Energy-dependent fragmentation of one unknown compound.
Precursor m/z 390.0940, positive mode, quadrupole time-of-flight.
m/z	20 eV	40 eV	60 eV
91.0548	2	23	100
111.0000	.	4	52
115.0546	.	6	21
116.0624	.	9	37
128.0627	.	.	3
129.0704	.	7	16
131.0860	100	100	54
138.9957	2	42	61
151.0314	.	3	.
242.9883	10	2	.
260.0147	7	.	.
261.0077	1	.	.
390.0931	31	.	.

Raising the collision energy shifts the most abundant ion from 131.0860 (C10H11+) to 91.0548 (C7H7+).
{"adduct": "[M+H]+", "fragments": "242.9883 C10H8ClO3S+, 131.0860 C10H11+, 129.0704 C10H9+, 116.0624 C9H8+, 115.0546 C9H7+, 111.0000 C6H4Cl+, 91.0548 C7H7+", "formula": "C20H20ClNO3S", "smiles": "O=C(NCC1CCc2ccccc21)C1(S(=O)(=O)c2ccc(Cl)cc2)CC1", "name": "1-(4-chlorobenzenesulfonyl)-N-[(2,3-dihydro-1H-inden-1-yl)methyl]cyclopropane-1-carboxamide"}
